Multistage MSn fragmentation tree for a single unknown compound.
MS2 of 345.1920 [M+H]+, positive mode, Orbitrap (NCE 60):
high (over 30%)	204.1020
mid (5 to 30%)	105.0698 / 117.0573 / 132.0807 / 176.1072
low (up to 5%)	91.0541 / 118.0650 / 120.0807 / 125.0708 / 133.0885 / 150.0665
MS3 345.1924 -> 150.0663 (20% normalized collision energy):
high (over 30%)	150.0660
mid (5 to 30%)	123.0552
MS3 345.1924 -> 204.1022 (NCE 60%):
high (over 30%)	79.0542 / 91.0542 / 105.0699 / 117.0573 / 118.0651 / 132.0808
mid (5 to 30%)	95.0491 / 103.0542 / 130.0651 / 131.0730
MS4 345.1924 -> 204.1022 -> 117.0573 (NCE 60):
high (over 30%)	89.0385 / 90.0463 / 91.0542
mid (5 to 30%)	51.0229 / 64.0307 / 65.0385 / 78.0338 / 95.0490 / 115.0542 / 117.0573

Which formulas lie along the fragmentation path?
C18H25N4O3+ -(C11H17NO2)-> C7H8N3O+
C18H25N4O3+ -(C6H11N3O)-> C12H14NO2+ -(C4H7O2)-> C8H7N+
Q: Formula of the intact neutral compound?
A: C18H24N4O3
Q: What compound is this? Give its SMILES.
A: Cc1cc(C(=O)NCC(O)c2ccnn2C)ccc1N1CCOCC1
